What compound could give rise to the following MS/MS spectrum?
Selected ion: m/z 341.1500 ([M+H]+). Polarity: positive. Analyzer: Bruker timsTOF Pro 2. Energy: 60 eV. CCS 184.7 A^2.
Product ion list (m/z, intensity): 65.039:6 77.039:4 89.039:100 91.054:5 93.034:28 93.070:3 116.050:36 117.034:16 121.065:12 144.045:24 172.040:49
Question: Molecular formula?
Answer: C19H20N2O4
Question: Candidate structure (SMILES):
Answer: COC(=O)C1C2CCC(C2)C1NC(=O)c1ccc(-c2cnco2)cc1
